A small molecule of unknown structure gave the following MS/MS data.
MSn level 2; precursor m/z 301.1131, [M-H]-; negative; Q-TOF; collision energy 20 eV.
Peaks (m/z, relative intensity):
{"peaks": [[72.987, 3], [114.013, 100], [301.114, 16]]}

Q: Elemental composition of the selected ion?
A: C15H17N4OS-
Q: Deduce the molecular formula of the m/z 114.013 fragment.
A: C3H4N3S-
Q: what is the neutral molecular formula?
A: C15H18N4OS
Q: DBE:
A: 9
Q: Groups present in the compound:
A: urea, benzene ring
Q: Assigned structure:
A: Cc1nnc(NC(=O)NC(Cc2ccccc2)C2CC2)s1
Q: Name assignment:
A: 1-(1-cyclopropyl-2-phenylethyl)-3-(5-methyl-1,3,4-thiadiazol-2-yl)urea
